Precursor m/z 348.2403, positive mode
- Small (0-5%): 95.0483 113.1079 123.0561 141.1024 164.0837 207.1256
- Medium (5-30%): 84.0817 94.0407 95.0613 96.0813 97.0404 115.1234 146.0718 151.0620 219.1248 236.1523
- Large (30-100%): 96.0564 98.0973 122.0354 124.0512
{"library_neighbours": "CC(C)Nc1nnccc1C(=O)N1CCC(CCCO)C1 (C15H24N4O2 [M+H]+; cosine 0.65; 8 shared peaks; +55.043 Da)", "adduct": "[M+H]+", "formula": "C18H29N5O2", "rdbe": "7", "smiles": "CC(C)Nc1nnccc1C(=O)N1CCCC(CNC(=O)C(C)C)C1", "instrument": "Bruker timsTOF Pro 2", "collision_energy": "60 eV", "ccs": "180.4"}
